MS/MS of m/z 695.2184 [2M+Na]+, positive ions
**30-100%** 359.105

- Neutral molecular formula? C16H20N2O4S
- Instrument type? Bruker timsTOF Pro 2
- Collision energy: 20 eV
- CCS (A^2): 257.3
